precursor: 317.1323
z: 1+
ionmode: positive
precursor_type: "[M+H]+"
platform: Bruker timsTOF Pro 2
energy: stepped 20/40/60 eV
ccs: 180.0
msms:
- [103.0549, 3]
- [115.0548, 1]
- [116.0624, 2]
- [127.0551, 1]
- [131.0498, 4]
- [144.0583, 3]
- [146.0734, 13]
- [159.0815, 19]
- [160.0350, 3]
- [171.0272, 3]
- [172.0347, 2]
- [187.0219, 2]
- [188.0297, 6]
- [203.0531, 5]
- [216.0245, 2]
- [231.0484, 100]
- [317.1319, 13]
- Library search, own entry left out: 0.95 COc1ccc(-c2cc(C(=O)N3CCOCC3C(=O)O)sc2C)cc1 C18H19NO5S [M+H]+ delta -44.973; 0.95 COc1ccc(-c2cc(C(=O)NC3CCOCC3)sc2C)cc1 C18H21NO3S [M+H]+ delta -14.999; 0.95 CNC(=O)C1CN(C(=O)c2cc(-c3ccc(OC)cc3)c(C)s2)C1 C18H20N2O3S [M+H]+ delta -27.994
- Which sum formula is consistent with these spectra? C17H20N2O2S
- Precursor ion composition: C17H21N2O2S+
- rdbe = 9
- Any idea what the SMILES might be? C1CN(C(=O)c2cc(-c3ccc(OC)cc3)c(C)s2)CC1N
- Putative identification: 1-[4-(4-methoxyphenyl)-5-methylthiophene-2-carbonyl]pyrrolidin-3-amine
